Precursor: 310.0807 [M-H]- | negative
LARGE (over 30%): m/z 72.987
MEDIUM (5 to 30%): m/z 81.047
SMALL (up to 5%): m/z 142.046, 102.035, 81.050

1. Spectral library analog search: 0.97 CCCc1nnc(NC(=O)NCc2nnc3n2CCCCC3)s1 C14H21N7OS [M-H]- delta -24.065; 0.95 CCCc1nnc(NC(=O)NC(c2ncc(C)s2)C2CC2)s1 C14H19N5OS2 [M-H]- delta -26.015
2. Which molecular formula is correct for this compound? C12H17N5OS2
3. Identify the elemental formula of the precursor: C12H16N5OS2-
4. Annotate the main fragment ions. 142.046 C5H8N3S-
5. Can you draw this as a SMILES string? CCCc1nnc(NC(=O)NCc2nc(C)c(C)s2)s1
6. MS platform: Bruker timsTOF Pro 2
7. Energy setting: 60 eV
8. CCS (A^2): 182.3
